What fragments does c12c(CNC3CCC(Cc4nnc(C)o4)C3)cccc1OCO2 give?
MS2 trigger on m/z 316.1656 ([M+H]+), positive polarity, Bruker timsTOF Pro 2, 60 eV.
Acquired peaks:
135.0444:100 77.0388:81 79.0545:33 105.0338:32 93.0335:2
Collision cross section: 168.7
